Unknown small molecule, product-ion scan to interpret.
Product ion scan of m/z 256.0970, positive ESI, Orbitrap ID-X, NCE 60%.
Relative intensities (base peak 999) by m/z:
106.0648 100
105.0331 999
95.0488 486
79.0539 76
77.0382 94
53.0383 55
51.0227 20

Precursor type [M+H]+; M(neutral) = 256.0970 - 1.0073 = 255.0897 Da.
5 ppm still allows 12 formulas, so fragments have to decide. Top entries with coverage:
C15H13NO3 +0.7 ppm, 100%
C8H13N7OS -2.0 ppm, 100%
C12H14FNO4 -3.8 ppm, 100%
Coverage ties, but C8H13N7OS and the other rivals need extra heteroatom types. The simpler C15H13NO3 is right (+0.7 ppm; RDBE 10).
Annotated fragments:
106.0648 C7H8N+, loss of C8H6O3
105.0331 C7H5O+, loss of C8H9NO2; benzoyl
79.0539 C6H7+, loss of C9H7NO3
77.0382 C6H5+, loss of C9H9NO3; phenyl
Fragments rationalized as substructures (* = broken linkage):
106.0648 *NC(*)c1ccccc1
105.0331 *C(=O)c1ccccc1
Predicted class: Benzenoids > Benzene and substituted derivatives > Benzoic acids and derivatives
It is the C15H13NO3 compound drawn as C(=O)(NC(C(=O)O)c1ccccc1)c1ccccc1.
